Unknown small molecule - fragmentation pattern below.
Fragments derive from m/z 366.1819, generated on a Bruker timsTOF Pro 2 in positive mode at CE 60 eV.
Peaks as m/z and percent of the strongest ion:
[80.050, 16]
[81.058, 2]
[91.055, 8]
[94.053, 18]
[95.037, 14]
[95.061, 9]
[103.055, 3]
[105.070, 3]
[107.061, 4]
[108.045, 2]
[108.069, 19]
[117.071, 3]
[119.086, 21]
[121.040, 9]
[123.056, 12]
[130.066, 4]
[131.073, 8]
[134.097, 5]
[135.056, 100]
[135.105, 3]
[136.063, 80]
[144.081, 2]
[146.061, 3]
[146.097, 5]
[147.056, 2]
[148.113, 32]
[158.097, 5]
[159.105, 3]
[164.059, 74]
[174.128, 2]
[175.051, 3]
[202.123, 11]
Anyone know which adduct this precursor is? [M+H]+
Molecule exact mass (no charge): 365.1739
Looking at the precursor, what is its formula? C21H24N3O3+
What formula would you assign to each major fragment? 164.059 C8H8N2O2+; 148.113 C10H14N+; 136.063 C7H8N2O+; 135.056 C7H7N2O+; 119.086 C9H11+
Ion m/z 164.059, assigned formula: C8H8N2O2+
Going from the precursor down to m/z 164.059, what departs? C13H16NO
Which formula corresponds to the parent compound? C21H23N3O3
Degrees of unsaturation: 12
Structural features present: lactam, aniline nitrogen, benzene ring
Structure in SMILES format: Cc1cc(C)c(N2CCC(Nc3ccc4c(c3)OCC(=O)N4)C2=O)c(C)c1
Identify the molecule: 7-{[2-oxo-1-(2,4,6-trimethylphenyl)pyrrolidin-3-yl]amino}-3,4-dihydro-2H-1,4-benzoxazin-3-one
